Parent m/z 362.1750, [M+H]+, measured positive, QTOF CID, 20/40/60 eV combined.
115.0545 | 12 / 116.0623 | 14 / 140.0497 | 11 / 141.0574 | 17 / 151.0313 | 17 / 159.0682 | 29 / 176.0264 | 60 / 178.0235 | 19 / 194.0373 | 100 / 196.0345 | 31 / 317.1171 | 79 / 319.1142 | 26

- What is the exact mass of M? 361.1669
- Elemental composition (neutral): C18H24ClN5O
- SMILES: c1cc2c(cc1Cl)CN(C(=O)NCC(c1cnn(C)c1)N(C)C)CC2
